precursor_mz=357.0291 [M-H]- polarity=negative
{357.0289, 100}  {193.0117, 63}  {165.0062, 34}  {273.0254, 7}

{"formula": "C16H11FN4OS2", "precursor_ion": "C16H10FN4OS2-", "fragments": "273.0254 C12H6FN4OS-", "groups": "thioether, benzene ring, thiophene, aryl fluoride", "smiles": "Fc1ccccc1-c1nnc(SCc2coc(-c3cccs3)n2)[nH]1", "name": "3-(2-fluorophenyl)-5-({[2-(thiophen-2-yl)-1,3-oxazol-4-yl]methyl}sulfanyl)-4H-1,2,4-triazole", "instrument": "Bruker timsTOF Pro 2", "collision_energy": "stepped 20/40/60 eV", "ccs": "187.3"}
